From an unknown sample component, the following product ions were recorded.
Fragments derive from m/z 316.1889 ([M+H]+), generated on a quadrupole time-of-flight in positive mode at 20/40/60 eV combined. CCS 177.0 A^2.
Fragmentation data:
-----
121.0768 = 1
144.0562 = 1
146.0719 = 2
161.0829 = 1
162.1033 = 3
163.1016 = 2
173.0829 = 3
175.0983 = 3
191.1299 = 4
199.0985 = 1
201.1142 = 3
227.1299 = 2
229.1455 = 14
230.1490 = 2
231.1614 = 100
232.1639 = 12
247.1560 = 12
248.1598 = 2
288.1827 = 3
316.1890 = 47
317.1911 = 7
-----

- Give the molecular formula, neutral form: C15H21N7O
- Structural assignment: OC1CN(c2ccnc(N3CCCCC3)n2)CC1n1ccnn1
- Name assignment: rac-(3R,4R)-1-[2-(piperidin-1-yl)pyrimidin-4-yl]-4-(1H-1,2,3-triazol-1-yl)pyrrolidin-3-ol
